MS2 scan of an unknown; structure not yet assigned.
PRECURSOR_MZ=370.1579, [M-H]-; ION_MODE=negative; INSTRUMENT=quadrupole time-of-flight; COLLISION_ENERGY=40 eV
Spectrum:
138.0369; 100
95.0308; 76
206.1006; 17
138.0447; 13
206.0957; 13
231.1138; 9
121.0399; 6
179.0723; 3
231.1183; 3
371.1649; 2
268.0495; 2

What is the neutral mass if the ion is [M-H]-? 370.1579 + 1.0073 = 371.1652 Da.
Mass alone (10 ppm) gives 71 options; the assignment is C20H22FN3O3, error +1.8 ppm, RDBE 11.
MS2 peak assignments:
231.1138 C13H15N2O2-, loss of C7H6FNO
206.1006 C12H13FNO-, loss of C8H8N2O2
138.0369 C7H5FNO-, loss of C13H16N2O2
121.0399 C6H5N2O-, loss of C14H16FNO2
95.0308 C6H4F-, loss of C14H17N3O3
The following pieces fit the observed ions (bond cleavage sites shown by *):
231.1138 *NC(=O)C1CCN(C(=O)c2ccc(*)cc2)CC1
206.1006 *C1CCN(C(=O)c2ccc(F)cc2)CC1
138.0369 *N(*)C(=O)c1ccc(F)cc1
121.0399 *NCc1ccc(O*)nc1
We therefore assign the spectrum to COc1ccc(CNC(=O)C2CCN(C(=O)c3ccc(F)cc3)CC2)cn1, a compound of formula C20H22FN3O3.
